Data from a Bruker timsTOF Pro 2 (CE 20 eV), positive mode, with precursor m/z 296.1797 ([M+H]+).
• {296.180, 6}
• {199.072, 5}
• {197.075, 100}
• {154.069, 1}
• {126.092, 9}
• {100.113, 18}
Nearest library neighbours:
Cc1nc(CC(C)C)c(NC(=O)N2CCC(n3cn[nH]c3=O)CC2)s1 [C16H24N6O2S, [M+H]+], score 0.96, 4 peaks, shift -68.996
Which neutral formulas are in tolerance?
C15H25N3OS (+2.0 ppm), C11H25N3O6 (-6.5 ppm), C17H26ClNO (+7.2 ppm); 16 CHNOPSFCl formulas within 10 ppm
Formula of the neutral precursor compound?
C15H25N3OS
Fragmentation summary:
197.075 C9H13N2OS+, 126.092 C7H12NO+, 100.113 C6H14N+
Molecular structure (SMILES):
CC(C)c1nc(CCNC(=O)N2CCCCC2C)cs1
